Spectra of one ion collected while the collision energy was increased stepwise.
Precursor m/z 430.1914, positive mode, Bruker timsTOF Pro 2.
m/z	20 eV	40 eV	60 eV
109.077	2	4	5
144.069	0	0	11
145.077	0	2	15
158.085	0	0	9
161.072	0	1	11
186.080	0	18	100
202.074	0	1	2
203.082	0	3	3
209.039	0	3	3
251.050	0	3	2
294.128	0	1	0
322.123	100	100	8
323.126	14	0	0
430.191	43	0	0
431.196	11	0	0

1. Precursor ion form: [M+H]+
2. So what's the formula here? C21H27N5O3S
3. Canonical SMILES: CCN(CC)S(=O)(=O)c1ccc2c(c1)nc(CCC(=O)Nc1cc(C)ccn1)n2C
